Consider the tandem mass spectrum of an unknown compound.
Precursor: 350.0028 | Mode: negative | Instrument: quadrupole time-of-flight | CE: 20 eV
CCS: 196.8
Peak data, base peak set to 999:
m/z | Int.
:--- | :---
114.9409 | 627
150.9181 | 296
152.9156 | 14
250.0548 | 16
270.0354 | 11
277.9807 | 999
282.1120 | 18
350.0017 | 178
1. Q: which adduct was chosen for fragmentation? [M-H]-
2. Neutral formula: C13H15Cl2NO4S
3. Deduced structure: O=C(O)CCN(CC1CCCO1)C(=O)c1cc(Cl)sc1Cl
